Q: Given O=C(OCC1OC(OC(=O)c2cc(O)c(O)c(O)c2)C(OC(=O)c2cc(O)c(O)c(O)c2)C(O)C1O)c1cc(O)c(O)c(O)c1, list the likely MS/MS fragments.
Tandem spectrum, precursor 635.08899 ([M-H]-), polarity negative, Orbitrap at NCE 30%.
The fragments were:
+++ [> 30 %] | 169.01407 [C7H5O5-],313.05594 [C13H13O9-],465.06830 [C20H17O13-]
++ [5–30 %] | 211.02499 [C9H7O6-],295.04578 [C13H11O8-]
